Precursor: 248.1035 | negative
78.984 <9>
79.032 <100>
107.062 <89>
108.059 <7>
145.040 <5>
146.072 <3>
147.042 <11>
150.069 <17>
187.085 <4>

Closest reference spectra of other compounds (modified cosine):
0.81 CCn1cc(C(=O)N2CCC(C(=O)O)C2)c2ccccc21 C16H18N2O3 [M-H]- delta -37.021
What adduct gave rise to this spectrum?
[M-H]-
Monoisotopic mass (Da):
249.1113
Which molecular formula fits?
C12H15N3O3
Best-matching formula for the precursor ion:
C12H14N3O3-
Q: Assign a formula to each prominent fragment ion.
147.042 C7H5N3O-; 145.040 C8H5N2O-; 107.062 C6H7N2-
What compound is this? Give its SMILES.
C1CC1(CNC(=O)c1cncnc1CC)C(=O)O
Which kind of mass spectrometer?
Bruker timsTOF Pro 2
CE:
40 eV
Collision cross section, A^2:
158.3
